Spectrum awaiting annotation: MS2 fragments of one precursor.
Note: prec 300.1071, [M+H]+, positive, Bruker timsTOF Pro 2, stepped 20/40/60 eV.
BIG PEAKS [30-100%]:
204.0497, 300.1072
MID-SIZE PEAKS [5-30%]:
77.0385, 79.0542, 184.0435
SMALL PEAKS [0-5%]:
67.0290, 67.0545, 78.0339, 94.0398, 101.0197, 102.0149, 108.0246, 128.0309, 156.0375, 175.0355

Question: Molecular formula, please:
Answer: C12H12F3N5O
Question: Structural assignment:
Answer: OCC1C=CC(Nc2ccc3nnc(C(F)(F)F)n3n2)C1
Question: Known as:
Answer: [(1R,4S)-4-{[3-(trifluoromethyl)-[1,2,4]triazolo[4,3-b]pyridazin-6-yl]amino}cyclopent-2-en-1-yl]methanol
